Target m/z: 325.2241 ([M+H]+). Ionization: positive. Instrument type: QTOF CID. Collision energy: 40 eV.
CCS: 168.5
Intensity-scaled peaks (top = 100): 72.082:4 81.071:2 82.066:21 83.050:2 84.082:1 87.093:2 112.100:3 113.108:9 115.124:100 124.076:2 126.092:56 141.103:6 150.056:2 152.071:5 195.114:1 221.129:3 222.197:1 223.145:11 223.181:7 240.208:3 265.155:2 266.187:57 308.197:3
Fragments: 266.187 C14H24N3O2+, 223.181 C13H23N2O+, 223.145 C12H19N2O2+, 141.103 C7H13N2O+, 126.092 C7H12NO+, 115.124 C6H15N2+, 113.108 C6H13N2+, 82.066 C5H8N+
Formula: C16H28N4O3
Rdbe: 5
Smiles: CCN1CCN(C(=O)CC2CCN(C(=O)CC(N)=O)CC2)CC1
